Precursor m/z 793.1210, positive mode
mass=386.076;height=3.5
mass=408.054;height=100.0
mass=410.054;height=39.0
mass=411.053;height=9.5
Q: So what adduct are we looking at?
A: [2M+Na]+
Q: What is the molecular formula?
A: C19H16ClN3O2S
Q: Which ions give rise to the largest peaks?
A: 408.054 C19H16ClN3NaO2S+
Q: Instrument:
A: Bruker timsTOF Pro 2
Q: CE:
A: 20 eV
Q: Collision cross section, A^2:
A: 264.6
